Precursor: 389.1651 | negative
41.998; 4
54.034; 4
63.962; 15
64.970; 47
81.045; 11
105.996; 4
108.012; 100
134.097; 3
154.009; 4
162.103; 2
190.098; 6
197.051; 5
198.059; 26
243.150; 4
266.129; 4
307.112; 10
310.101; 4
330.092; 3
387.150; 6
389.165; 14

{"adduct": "[M-H]-", "neutral_mass": "390.1726", "formula": "C19H26N4O3S", "fragments": "198.059 C9H12NO2S-, 108.012 C2H6NO2S-, 64.970 HO2S-", "smiles": "CCNS(=O)(=O)c1ccc(C)c(C(=O)N2CCCCC2c2ccnn2C)c1", "instrument": "Orbitrap ID-X", "collision_energy": "NCE 45"}
